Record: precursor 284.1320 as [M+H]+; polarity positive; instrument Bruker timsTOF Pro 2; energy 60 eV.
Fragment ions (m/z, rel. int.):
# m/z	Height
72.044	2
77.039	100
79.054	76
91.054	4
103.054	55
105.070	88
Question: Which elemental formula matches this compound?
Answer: C14H21NO3S
Question: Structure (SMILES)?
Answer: Cc1ccc(S(=O)(=O)CC(=O)NCC(C)C)cc1C
Question: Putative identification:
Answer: 2-(3,4-dimethylbenzenesulfonyl)-N-(2-methylpropyl)acetamide
